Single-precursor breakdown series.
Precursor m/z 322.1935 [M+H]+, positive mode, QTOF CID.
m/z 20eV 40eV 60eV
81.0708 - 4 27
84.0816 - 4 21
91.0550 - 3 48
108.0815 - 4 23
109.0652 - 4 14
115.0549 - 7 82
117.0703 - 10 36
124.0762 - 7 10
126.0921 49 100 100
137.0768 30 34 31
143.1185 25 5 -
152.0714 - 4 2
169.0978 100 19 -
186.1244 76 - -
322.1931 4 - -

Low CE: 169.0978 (C8H13N2O2+) most intense. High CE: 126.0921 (C7H12NO+) most intense.
1. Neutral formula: C17H24FN3O2
2. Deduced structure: Cc1ccc(C(C)NC(=O)N2CCCC(CC(N)=O)C2)cc1F
